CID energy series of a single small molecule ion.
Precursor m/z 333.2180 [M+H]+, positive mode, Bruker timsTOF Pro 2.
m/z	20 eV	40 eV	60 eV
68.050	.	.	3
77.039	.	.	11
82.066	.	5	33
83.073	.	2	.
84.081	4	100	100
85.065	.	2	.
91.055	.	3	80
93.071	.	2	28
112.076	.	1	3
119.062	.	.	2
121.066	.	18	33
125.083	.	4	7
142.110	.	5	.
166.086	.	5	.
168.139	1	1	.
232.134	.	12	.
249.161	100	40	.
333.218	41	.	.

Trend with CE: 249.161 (C14H21N2O2+) dominant early, 84.081 (C5H10N+) dominant late.
Give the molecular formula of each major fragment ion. 249.161 C14H21N2O2+; 232.134 C14H18NO2+; 121.066 C8H9O+; 93.071 C7H9+; 91.055 C7H7+; 84.081 C5H10N+; 82.066 C5H8N+; 77.039 C6H5+
MolecularFormula: C19H28N2O3
Suggested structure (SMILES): Cc1ccc(OCC(=O)NC2CCN(C(=O)CC(C)C)CC2)cc1
